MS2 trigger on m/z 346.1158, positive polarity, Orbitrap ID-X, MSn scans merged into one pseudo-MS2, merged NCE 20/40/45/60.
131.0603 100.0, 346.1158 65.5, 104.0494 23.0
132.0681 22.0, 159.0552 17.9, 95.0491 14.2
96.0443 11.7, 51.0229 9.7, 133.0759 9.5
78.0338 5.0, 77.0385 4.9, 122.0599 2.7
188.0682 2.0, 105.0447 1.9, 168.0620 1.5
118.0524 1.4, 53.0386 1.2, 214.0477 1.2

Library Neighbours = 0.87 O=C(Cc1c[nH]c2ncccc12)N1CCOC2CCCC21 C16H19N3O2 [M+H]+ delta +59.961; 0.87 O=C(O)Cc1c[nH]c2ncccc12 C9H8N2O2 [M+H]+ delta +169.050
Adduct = [M+H]+
Formula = C18H14F3N3O
Fragments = 159.0552 C9H7N2O+; 133.0759 C8H9N2+; 132.0681 C8H8N2+; 131.0603 C8H7N2+; 77.0385 C6H5+
Smiles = O=C(Cc1c[nH]c2ncccc12)N1CCc2c1cccc2C(F)(F)F
